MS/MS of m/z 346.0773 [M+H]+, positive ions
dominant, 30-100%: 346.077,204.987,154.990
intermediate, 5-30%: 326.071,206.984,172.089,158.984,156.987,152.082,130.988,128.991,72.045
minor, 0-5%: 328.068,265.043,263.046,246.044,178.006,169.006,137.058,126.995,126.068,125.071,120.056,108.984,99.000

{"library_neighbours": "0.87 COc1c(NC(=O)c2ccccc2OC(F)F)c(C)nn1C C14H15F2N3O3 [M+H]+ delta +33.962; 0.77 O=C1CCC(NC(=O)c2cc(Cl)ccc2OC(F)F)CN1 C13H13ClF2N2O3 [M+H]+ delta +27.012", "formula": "C14H14ClF2N3O3", "smiles": "n1(C)nc(C)c(NC(=O)c2cc(Cl)ccc2OC(F)F)c1OC", "instrument": "Bruker timsTOF Pro 2", "collision_energy": "20/40/60 eV combined", "ccs": "176.1"}
